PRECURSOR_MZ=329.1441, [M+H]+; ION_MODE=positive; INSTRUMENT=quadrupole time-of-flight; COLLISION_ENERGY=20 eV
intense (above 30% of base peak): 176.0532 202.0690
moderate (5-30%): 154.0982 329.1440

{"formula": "C17H20N4OS", "fragments": "202.0690 C12H12NS+; 176.0532 C10H10NS+; 154.0982 C7H12N3O+", "groups": "tertiary amine, benzene ring, thiazole", "smiles": "Cc1noc(CN(C)C(C)c2sc(-c3ccccc3)nc2C)n1"}
